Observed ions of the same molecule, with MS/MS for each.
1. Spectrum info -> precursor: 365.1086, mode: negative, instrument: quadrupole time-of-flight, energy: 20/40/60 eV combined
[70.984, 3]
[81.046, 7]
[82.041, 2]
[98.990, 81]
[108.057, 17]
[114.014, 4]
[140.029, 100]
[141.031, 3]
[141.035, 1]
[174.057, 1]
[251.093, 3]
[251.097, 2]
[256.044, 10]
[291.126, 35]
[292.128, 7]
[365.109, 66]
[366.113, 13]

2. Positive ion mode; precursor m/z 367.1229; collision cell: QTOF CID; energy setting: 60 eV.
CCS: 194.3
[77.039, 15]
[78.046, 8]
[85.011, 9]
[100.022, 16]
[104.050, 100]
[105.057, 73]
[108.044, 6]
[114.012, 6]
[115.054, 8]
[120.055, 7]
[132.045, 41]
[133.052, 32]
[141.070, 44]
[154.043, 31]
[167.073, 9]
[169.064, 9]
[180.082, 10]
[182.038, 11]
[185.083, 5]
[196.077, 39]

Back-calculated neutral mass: 366.1159 from 365.1086 as [M-H]-, 366.1156 from 367.1229 as [M+H]+.
Q: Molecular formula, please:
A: C19H18N4O2S
Q: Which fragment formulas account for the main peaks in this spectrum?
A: from the [M-H]- precursor, 256.044 C14H10NO2S-, 140.029 C5H6N3S-, 114.014 C3H4N3S-, 108.057 C5H6N3-, 70.984 C2HNS-
Q: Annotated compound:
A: 2-[(4-cyclopropyl-4H-1,2,4-triazol-3-yl)sulfanyl]-N-(4-phenoxyphenyl)acetamide
Q: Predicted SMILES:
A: O=C(CSc1nncn1C1CC1)Nc1ccc(Oc2ccccc2)cc1
